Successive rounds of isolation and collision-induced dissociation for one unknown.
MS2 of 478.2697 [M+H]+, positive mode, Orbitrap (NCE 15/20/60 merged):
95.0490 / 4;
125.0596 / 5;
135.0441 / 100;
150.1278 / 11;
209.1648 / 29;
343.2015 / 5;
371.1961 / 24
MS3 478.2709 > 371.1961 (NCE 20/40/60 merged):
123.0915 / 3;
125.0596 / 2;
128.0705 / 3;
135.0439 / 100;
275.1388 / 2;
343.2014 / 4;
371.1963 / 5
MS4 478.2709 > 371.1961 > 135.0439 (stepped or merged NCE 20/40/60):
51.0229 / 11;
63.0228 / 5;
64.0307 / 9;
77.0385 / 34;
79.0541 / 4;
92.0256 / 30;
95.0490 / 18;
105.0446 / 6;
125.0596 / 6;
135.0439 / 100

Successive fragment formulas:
C28H36N3O4+ -(C7H9N)-> C21H27N2O4+ -(C13H20N2O2)-> C8H7O2+
{"formula": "C28H35N3O4", "smiles": "COc1ccc(C(=O)N(C2CCCC2)C2(C(=O)NCc3ccccc3)CCN(C(C)=O)CC2)cc1", "name": "1-ACETYL-N-BENZYL-4-(N-CYCLOPENTYL4-METHOXYBENZAMIDO)PIPERIDINE-4-CARBOXAMIDE"}
